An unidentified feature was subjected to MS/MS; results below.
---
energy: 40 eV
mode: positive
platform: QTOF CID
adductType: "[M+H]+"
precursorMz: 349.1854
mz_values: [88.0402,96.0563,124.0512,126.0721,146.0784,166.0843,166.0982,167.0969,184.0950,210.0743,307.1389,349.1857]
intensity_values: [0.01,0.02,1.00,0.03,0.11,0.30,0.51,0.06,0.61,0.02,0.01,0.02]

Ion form [M+H]+; neutral M computed as 349.1854 - 1.0073 = 348.1781.
We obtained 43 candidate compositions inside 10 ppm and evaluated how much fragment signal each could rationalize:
C10H21FN10O3 -0.3 ppm, 100%
C11H25N8O3P -1.7 ppm, 99%
C15H23F3N4O2 +2.3 ppm, 100%
C18H22F2N4O +5.6 ppm, 100%
C14H25FN4O5 -8.0 ppm, 99%
Tie-break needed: C15H23F3N4O2 = C10H21FN10O3 on fragment coverage. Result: C15H23F3N4O2 (+2.3 ppm, RDBE 5).
The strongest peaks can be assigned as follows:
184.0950 C7H13F3NO+, loss of C8H11N3O
166.0843 C7H11F3N+, loss of C8H13N3O2
146.0784 C7H10F2N+, loss of C8H14FN3O2
Each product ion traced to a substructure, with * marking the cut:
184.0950 *N1CCCC(O)(C(F)(F)F)CC1
166.0843 *N1CCCC(*)(C(F)(F)F)CC1
Everything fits Cc1cc(NC(=O)N2CCCC(O)(C(F)(F)F)CC2)nn1C(C)C, a C15H23F3N4O2 molecule.
